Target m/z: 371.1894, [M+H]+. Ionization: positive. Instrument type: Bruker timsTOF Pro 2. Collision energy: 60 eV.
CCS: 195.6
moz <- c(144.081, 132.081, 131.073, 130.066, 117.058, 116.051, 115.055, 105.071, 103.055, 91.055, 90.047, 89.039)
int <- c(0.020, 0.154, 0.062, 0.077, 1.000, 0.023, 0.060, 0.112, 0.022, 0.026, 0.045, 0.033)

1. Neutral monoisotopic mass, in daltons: 370.1812
2. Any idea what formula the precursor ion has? C22H28ClN2O+
3. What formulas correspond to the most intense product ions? 132.081 C9H10N+, 131.073 C9H9N+, 130.066 C9H8N+, 117.058 C8H7N+, 115.055 C9H7+, 105.071 C8H9+, 90.047 C7H6+, 89.039 C7H5+
4. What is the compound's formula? C22H27ClN2O
5. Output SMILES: OC1CCN(Cc2cccc(NC3CC(c4ccccc4Cl)C3)c2)CC1
